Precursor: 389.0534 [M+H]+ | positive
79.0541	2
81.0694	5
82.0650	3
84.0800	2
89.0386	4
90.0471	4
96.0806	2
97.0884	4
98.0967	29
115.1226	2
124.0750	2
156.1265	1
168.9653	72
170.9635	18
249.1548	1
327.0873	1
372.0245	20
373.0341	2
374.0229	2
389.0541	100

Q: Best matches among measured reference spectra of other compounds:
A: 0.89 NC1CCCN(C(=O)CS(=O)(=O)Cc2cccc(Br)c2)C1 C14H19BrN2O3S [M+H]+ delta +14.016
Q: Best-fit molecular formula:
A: C15H21BrN2O3S
Q: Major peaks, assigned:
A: 372.0245 C15H19BrNO3S+, 168.9653 C7H6Br+, 98.0967 C6H12N+, 90.0471 C7H6+, 81.0694 C6H9+
Q: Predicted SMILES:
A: CC1CC(N)CCN1C(=O)CS(=O)(=O)Cc1cccc(Br)c1
Q: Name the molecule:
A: 1-(4-amino-2-methylpiperidin-1-yl)-2-[(3-bromophenyl)methanesulfonyl]ethan-1-one
Q: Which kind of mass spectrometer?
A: Bruker timsTOF Pro 2
Q: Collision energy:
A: stepped 20/40/60 eV
Q: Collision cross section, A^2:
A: 174.6
